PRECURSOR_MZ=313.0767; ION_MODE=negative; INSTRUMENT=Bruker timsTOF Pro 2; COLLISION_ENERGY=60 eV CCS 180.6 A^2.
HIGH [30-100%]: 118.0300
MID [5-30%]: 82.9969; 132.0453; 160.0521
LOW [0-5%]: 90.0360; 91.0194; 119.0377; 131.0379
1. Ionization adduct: [M-H]-
2. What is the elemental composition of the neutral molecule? C15H14N4O2S
3. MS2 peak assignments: 160.0521 C8H6N3O-, 132.0453 C8H6NO-, 118.0300 C7H4NO-, 82.9969 C4H3S-
4. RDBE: 11
5. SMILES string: O=C(COc1cccc(-c2nnc[nH]2)c1)NCc1cccs1
